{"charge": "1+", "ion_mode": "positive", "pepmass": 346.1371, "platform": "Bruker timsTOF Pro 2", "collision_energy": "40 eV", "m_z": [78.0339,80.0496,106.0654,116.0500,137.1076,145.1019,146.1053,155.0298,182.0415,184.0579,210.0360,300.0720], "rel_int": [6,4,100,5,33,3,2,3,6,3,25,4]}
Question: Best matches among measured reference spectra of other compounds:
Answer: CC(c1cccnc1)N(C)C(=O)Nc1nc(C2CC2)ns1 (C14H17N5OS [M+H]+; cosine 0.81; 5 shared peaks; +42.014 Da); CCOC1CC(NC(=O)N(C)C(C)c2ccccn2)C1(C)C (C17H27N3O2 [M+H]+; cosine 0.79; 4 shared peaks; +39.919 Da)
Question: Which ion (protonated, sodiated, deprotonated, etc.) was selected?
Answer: [M+H]+
Question: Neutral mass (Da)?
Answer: 345.1289
Question: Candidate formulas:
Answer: C18H17F2N3O2 (+2.7 ppm), C17H19N3O5 (-7.7 ppm), C11H23NO11 (+7.9 ppm), C11H22F3N5S2 (+8.6 ppm); 66 CHNOPSFCl formulas within 10 ppm
Question: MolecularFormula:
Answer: C18H17F2N3O2
Question: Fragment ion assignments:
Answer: 210.0360 C10H6F2NO2+; 182.0415 C9H6F2NO+; 137.1076 C8H13N2+; 116.0500 C8H6N+; 106.0654 C7H8N+; 80.0496 C5H6N+; 78.0339 C5H4N+
Question: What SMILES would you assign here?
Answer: c12cc(C(=O)N(C)C(C)c3ccccn3)[nH]c1cccc2OC(F)F
Question: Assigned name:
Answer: 4-(difluoromethoxy)-N-methyl-N-[1-(pyridin-2-yl)ethyl]-1H-indole-2-carboxamide
